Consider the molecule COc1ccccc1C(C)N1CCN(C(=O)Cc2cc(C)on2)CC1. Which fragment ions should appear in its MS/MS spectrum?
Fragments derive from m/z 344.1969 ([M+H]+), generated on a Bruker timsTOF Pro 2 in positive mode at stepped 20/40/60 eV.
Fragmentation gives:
77.039, 7 = C6H5+; 79.055, 11 = C6H7+; 87.092, 9 = C4H11N2+; 103.055, 10 = C8H7+; 105.071, 33 = C8H9+; 124.040, 4 = C6H6NO2+; 135.081, 100 = C9H11O+; 210.124, 33 = C10H16N3O2+
Collision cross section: 177.6
